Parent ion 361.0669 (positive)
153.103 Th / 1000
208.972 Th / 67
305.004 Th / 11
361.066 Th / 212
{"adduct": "[M+H]+", "formula": "C16H17BrN4O", "smiles": "CC(C)(C)c1noc(C2CN(c3ccc(Br)cc3C#N)C2)n1", "instrument": "Bruker timsTOF Pro 2", "collision_energy": "20 eV", "ccs": "174.4"}
